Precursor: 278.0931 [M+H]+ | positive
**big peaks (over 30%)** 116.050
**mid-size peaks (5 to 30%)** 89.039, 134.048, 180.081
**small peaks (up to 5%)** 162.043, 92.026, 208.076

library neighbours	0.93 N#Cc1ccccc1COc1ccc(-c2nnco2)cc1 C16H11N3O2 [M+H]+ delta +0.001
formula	C16H11N3O2
smiles	N#Cc1ccccc1COc1cccc(-c2nnco2)c1
instrument	Bruker timsTOF Pro 2
collision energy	40 eV
ccs	156.5
